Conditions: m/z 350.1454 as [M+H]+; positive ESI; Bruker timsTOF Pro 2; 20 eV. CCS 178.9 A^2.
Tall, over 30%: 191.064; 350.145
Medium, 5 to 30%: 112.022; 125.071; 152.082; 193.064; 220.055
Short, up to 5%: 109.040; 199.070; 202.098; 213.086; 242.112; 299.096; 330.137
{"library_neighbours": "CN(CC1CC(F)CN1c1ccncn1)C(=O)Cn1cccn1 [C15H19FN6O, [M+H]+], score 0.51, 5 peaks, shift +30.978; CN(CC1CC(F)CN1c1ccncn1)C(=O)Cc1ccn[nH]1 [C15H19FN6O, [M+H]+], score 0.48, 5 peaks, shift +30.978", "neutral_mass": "349.1373", "formula": "C16H20FN5OS", "fragments": "299.096 C15H15N4OS+; 242.112 C11H17FN3S+; 213.086 C10H14FN2S+; 191.064 C10H11N2S+; 152.082 C7H10N3O+; 112.022 C5H6NS+", "groups": "amide, tertiary amine, pyrrolidine, thiazole", "smiles": "Cc1nc(CN2CC(F)CC2CN(C)C(=O)c2ccnnc2)cs1"}
